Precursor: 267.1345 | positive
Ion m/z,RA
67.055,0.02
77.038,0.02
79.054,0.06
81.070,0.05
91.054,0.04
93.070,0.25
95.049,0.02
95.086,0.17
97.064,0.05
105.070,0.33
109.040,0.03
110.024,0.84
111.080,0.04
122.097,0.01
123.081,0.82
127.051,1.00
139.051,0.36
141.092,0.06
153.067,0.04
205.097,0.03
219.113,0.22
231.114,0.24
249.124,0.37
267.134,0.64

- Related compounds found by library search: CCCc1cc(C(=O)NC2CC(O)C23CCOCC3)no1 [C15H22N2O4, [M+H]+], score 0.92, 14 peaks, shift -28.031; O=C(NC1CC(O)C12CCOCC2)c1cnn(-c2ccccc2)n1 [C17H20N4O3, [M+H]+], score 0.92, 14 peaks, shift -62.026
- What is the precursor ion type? [M+H]+
- Deduce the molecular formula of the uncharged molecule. C13H18N2O4
- Label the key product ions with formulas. 127.051 C5H7N2O2+; 123.081 C8H11O+; 110.024 C5H4NO2+
- Structural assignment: Cc1nc(C(=O)NC2CC(O)C23CCOCC3)co1
- Instrument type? Bruker timsTOF Pro 2
- Collision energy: 20 eV
- Collision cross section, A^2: 157.2
